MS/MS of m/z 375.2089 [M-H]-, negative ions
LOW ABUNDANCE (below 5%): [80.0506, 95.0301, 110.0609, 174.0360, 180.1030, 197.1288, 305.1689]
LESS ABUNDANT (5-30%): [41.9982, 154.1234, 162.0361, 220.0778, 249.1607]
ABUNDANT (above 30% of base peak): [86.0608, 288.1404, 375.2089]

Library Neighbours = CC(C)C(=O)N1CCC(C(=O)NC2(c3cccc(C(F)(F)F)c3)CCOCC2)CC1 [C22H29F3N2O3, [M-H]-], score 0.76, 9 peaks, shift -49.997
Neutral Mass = 376.2162
Candidate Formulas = C21H29FN2O3 (-0.1 ppm), C19H31F3N2S (+0.5 ppm), C11H27F3N8O3 (+0.9 ppm); 25 CHNOPSFCl formulas within 5 ppm
Formula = C21H29FN2O3
Diagnostic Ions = 41.9982 = cyanate
Smiles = CC(C)C(=O)N1CCC(C(=O)NC2(c3ccc(F)cc3)CCOCC2)CC1
Name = N-[4-(4-fluorophenyl)oxan-4-yl]-1-(2-methylpropanoyl)piperidine-4-carboxamide
Instrument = Orbitrap ID-X, MSn scans merged into one pseudo-MS2
Collision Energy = merged NCE 20/40/45/60
